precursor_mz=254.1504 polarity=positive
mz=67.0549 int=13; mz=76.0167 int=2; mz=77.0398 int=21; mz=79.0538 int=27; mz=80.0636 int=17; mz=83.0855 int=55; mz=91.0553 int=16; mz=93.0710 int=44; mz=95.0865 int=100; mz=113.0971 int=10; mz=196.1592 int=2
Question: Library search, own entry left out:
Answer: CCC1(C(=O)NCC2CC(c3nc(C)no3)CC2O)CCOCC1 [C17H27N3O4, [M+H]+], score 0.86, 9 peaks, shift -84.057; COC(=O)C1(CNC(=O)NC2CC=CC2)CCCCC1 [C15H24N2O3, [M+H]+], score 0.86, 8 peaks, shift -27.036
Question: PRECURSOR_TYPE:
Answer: [M+H]+
Question: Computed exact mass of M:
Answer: 253.1426
Question: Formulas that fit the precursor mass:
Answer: C12H19N3O3 (+1.9 ppm), C10H21F2N3S (+2.8 ppm), C11H24ClNO3 (-5.3 ppm); 9 CHNOPSFCl formulas within 10 ppm
Question: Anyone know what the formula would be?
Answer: C12H19N3O3
Question: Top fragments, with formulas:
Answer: 95.0865 C7H11+; 93.0710 C7H9+; 91.0553 C7H7+; 83.0855 C6H11+; 80.0636 C6H8+; 79.0538 C6H7+; 77.0398 C6H5+; 67.0549 C5H7+
Question: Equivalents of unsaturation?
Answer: 5
Question: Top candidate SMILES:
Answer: CCC1(C(=O)NCc2nc(C)no2)CCOCC1
Question: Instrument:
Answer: Bruker timsTOF Pro 2
Question: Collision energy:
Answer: 60 eV
Question: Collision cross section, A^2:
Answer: 153.5
